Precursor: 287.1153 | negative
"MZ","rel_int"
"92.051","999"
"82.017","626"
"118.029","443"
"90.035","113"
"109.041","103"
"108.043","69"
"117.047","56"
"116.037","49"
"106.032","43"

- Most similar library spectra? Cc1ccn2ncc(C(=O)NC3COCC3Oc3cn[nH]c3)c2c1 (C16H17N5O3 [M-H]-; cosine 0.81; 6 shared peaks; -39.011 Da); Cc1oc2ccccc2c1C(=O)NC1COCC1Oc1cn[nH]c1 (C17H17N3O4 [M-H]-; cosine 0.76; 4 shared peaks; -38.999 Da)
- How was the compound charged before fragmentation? [M-H]-
- Candidate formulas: C14H16N4O3 (+1.2 ppm), C7H22ClN6O2P (-1.6 ppm), C8H21ClN4O5 (+8.8 ppm); 29 CHNOPSFCl formulas within 10 ppm
- Top-ranked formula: C14H16N4O3
- Which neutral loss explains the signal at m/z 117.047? C7H10N2O3
- Structure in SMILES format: c1[nH]ncc1OC1COCC1NC(=O)Cc1ccncc1
- Instrument: Bruker timsTOF Pro 2
- CE: 60 eV
- Collision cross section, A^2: 165.0
